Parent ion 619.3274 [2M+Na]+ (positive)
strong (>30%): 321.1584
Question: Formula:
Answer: C18H22N2O2
Question: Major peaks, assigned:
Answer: 321.1584 C18H22N2NaO2+
Question: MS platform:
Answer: Bruker timsTOF Pro 2
Question: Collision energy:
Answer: stepped 20/40/60 eV
Question: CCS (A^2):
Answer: 240.6
